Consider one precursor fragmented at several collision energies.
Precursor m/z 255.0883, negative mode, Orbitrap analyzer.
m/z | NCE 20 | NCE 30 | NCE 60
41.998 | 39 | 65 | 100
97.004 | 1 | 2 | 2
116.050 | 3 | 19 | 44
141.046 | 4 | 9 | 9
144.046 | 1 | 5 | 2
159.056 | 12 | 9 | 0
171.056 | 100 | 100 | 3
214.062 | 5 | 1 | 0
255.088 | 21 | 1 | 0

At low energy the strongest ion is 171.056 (C10H7N2O-), but at high energy 41.998 (CNO-) outgrows it.
What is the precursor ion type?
[M-H]-
Formula:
C13H12N4O2
Resolved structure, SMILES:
Cc1noc(CNC(=O)c2cc3ccccc3[nH]2)n1
